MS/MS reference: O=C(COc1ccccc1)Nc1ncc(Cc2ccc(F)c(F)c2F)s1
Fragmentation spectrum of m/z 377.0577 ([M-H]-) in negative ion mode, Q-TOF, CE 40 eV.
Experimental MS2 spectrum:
93.0356(100) / 117.0469(10) / 168.9920(16) / 175.0508(18) / 193.9881(14) / 208.0043(18) "C10H4F2NS-" / 222.0044(3) / 223.0150(20) "C10H5F2N2S-" / 248.9950(3) / 272.0336(3) / 272.0378(2)
CCS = 189.5
